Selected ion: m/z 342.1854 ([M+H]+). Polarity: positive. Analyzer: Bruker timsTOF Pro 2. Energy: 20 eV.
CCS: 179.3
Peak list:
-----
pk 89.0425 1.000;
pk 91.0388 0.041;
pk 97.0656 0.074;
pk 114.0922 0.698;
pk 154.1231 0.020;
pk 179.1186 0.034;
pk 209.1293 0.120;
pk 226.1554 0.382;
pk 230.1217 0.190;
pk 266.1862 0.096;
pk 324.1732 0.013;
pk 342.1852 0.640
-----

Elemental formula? C16H27N3O3S
Assigned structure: CCC(SC)C(=O)NC(c1nc(C(C)C)no1)C1CCOCC1
